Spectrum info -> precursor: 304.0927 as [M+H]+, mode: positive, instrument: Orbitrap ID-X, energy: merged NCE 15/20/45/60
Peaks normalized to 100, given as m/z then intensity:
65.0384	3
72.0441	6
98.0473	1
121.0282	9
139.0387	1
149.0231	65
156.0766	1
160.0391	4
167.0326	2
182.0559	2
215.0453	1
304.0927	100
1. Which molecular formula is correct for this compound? C14H13N3O5
2. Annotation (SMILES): COc1ncc(NC(=O)c2ccc3c(c2)OCO3)c(OC)n1
